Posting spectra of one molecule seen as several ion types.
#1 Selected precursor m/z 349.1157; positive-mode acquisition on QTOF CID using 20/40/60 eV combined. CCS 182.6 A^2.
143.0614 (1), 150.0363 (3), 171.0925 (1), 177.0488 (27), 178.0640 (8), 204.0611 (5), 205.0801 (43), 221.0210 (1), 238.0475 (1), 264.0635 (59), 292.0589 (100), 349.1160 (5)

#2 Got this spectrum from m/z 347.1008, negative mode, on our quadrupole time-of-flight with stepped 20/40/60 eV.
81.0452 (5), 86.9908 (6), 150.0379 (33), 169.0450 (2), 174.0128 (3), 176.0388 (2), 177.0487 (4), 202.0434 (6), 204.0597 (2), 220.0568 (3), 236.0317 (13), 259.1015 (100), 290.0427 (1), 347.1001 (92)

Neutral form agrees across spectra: 348.1084 from 349.1157 as [M+H]+, 348.1081 from 347.1008 as [M-H]-.
- Predicted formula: C16H20N4OS2
- Can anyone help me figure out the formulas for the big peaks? from the [M+H]+ precursor, 292.0589 C13H14N3OS2+, 264.0635 C12H14N3S2+
- Resolved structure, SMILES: c12c(sc3nc(SC(C)C(=O)NC4CC4)nc(N)c13)CCCC2
